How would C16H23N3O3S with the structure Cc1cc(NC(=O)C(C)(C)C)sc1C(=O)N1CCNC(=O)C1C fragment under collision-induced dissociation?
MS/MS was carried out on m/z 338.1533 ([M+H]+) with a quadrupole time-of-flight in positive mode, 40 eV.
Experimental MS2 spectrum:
- 113.071|7% C5H9N2O+
- 140.017|19% C6H6NOS+
- 183.059|2% C8H11N2OS+
- 224.075|100% C11H14NO2S+
- 267.117|11% C13H19N2O2S+
CCS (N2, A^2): 187.3
